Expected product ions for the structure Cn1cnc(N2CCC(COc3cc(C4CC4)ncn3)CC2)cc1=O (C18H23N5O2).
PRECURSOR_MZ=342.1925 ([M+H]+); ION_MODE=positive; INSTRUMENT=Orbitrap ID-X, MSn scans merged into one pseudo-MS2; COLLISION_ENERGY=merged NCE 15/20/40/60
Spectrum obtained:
up to 5%: 68.0494 [C4H6N+]	69.0698 [C5H9+]	70.0650 [C4H8N+]	71.0603 | 5 to 30%: 42.0339 [C2H4N+]	96.0807 [C6H10N+]	98.0963 [C6H12N+]	109.0396 [C5H5N2O+]	138.0661 [C6H8N3O+]	152.0817 [C7H10N3O+]	165.1022 [C9H13N2O+] | over 30%: 206.1287 [C11H16N3O+]
